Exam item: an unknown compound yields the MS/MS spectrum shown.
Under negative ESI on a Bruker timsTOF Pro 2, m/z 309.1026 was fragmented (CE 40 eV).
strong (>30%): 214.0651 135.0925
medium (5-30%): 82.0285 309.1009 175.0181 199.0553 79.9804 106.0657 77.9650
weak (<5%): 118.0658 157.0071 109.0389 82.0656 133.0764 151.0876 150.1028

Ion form [M-H]-; neutral M computed as 309.1026 + 1.0073 = 310.1099.
Even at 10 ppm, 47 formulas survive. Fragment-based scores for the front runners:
C13H18N4O3S -0.3 ppm, 100%
C11H20FN2O5P +1.6 ppm, 98%
C10H19FN4O4S -4.0 ppm, 100%
C11H23N2O4PS -5.6 ppm, 100%
C12H23ClN2O3S -6.2 ppm, 98%
Candidate C13H18N4O3S preferred (-0.3 ppm, RDBE 7); candidates such as C10H19FN4O4S achieve the same coverage only with more heteroatom kinds.
Formulas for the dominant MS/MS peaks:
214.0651 C8H12N3O2S-, loss of C5H5NO
199.0553 C8H11N2O2S-, loss of C5H6N2O
175.0181 C5H7N2O3S-, loss of C8H10N2
135.0925 C8H11N2-, loss of C5H6N2O3S
106.0657 C7H8N-, loss of C6H9N3O3S
82.0285 C4H4NO-, loss of C9H13N3O2S
79.9804 H2NO2S-, loss of C13H15N3O
Formula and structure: C13H18N4O3S; Cc1ncoc1CNS(=O)(=O)c1c2c(nn1C)CCCC2
